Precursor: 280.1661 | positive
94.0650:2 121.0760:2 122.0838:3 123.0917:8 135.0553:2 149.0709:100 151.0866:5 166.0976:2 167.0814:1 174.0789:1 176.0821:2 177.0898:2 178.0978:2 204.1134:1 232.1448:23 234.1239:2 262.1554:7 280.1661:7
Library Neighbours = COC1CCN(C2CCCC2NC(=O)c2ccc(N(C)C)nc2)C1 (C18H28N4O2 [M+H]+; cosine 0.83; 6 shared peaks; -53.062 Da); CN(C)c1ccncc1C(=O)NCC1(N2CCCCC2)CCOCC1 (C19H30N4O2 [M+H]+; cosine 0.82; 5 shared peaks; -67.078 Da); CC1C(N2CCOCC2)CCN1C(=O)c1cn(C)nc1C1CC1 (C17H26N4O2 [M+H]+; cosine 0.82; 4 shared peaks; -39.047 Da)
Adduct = [M+H]+
Neutral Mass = 279.1583
Formula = C14H21N3O3
Precursor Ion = C14H22N3O3+
Fragments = 262.1554 C14H20N3O2+, 232.1448 C13H18N3O+, 151.0866 C8H11N2O+, 149.0709 C8H9N2O+, 123.0917 C7H11N2+
Groups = amide, alcohol, pyridine
Smiles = CN(C)c1ccc(C(=O)NCC2(O)CCOCC2)cn1
Instrument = Orbitrap ID-X
Collision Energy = NCE 45
